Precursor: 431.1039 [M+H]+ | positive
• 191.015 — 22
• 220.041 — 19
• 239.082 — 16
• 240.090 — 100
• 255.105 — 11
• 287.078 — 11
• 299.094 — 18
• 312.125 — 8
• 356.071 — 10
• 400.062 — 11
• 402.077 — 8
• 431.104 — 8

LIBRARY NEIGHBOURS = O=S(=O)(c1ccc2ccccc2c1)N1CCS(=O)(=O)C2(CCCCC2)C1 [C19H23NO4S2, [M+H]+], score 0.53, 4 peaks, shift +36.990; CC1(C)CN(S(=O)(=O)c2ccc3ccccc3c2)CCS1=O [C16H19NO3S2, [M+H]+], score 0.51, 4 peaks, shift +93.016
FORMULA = C22H17F3N2O2S
SMILES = CN1CC(=Cc2ccc(SC(F)(F)F)cc2)c2nc3ccccc3c(C(=O)O)c2C1
INSTRUMENT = Bruker timsTOF Pro 2
COLLISION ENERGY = 40 eV
CCS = 206.1
